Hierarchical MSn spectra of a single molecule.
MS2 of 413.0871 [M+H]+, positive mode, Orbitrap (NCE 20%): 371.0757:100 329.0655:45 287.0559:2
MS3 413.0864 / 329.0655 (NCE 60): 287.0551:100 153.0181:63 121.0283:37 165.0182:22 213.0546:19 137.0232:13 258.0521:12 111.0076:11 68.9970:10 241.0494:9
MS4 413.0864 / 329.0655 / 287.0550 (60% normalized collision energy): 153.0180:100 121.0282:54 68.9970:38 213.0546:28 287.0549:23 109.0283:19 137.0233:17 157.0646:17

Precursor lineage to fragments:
C21H17O9+, minus C4H4O2 gives C17H13O7+, minus C2H2O gives C15H11O6+
- Proposed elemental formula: C21H16O9
- To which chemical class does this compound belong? Phenylpropanoids and polyketides > Flavonoids
- Pathway/superclass/class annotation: Shikimates and Phenylpropanoids / Flavonoids / Flavonols
- Can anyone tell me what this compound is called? 3,7,4'-Tri-O-Acetyl Kaempferol
- Structure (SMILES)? CC(=O)Oc1ccc(-c2oc3cc(OC(C)=O)cc(O)c3c(=O)c2OC(C)=O)cc1
